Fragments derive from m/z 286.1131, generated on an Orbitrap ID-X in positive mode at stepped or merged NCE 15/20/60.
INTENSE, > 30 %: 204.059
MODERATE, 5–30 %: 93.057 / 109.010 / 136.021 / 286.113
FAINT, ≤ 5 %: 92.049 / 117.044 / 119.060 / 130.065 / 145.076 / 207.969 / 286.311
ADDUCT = [M+H-H2O]+
NEUTRAL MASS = 303.1154
FORMULA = C14H17N5OS
FRAGMENTS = 204.059 C10H10N3S+; 136.021 C7H6NS+; 93.057 C6H7N+
SMILES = Cc1cnn(CCC(=O)NNC(=S)Nc2ccccc2)c1
